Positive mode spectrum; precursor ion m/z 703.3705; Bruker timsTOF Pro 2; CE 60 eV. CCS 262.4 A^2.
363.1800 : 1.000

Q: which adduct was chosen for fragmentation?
[2M+Na]+
What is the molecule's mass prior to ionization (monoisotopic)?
340.1899
Write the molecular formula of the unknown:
C19H24N4O2
Q: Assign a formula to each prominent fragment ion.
363.1800 C19H24N4NaO2+
